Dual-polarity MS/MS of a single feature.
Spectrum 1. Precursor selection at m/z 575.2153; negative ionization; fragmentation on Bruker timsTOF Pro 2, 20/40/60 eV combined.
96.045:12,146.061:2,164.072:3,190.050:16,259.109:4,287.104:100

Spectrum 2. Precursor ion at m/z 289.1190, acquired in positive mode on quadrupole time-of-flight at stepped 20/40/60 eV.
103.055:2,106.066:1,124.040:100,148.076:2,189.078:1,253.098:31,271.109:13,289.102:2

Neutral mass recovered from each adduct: 288.1113 from 575.2153 as [2M-H]-, 288.1117 from 289.1190 as [M+H]+.
{"formula": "C15H16N2O4", "fragments": "from the [2M-H]- precursor, 287.104 C15H15N2O4-; 259.109 C14H15N2O3-; 190.050 C10H8NO3-; 96.045 C5H6NO-", "name": "3-[3-(5-ethyl-1,3-oxazole-4-amido)phenyl]propanoic acid", "smiles": "CCc1ocnc1C(=O)Nc1cccc(CCC(=O)O)c1"}
